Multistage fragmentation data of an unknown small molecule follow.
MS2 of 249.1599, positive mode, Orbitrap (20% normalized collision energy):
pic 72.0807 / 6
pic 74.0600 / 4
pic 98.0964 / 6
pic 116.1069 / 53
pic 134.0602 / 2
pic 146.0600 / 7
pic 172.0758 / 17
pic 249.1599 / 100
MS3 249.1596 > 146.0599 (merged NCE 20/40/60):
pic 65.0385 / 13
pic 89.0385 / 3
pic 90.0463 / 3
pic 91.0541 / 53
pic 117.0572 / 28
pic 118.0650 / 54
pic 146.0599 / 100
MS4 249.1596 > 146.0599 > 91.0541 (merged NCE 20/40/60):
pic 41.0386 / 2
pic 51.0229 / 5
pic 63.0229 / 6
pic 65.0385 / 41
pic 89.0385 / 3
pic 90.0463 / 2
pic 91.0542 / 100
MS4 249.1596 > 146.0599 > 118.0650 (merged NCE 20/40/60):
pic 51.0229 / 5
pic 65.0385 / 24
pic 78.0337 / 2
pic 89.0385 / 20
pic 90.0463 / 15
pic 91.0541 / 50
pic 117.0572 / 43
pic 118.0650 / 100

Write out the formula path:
C14H21N2O2+ -(C5H13NO)-> C9H8NO+ -(C2HNO)-> C7H7+
C14H21N2O2+ -(C5H13NO)-> C9H8NO+ -(CO)-> C8H8N+
Name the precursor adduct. [M+H]+. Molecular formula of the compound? C14H20N2O2. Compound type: Organoheterocyclic compounds > Indoles and derivatives > Indoles. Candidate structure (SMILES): CC(C)NCC(O)COc1cccc2[nH]ccc12. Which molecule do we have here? pindolol.
